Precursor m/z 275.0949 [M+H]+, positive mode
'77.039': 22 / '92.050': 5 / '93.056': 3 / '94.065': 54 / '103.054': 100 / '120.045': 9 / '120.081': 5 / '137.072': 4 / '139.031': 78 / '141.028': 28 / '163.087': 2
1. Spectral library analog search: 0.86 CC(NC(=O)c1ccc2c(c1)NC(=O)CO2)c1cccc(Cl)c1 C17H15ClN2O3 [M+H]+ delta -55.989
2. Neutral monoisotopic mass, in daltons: 274.0873
3. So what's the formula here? C15H15ClN2O
4. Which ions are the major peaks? 139.031 C8H8Cl+, 120.081 C8H10N+, 120.045 C7H6NO+, 103.054 C8H7+, 94.065 C6H8N+, 93.056 C6H7N+, 92.050 C6H6N+, 77.039 C6H5+
5. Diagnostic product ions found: 77.039 = phenyl
6. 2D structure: c1cccc(Cl)c1C(C)Nc1cccc(C(N)=O)c1
7. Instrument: Bruker timsTOF Pro 2
8. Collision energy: 40 eV
9. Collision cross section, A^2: 160.8
